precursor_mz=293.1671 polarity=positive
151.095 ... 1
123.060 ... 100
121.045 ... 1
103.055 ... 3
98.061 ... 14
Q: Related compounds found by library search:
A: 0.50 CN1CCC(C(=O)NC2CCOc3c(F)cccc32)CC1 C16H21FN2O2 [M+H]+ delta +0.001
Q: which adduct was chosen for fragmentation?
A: [M+H]+
Q: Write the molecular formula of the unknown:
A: C16H21FN2O2
Q: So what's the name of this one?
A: (2R)-N-[(1S)-1-(3-fluoro-4-methylphenyl)propyl]-6-oxopiperidine-2-carboxamide
Q: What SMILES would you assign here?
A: CCC(NC(=O)C1CCCC(=O)N1)c1ccc(C)c(F)c1
Q: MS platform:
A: Bruker timsTOF Pro 2
Q: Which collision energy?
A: 40 eV
Q: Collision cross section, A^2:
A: 179.7
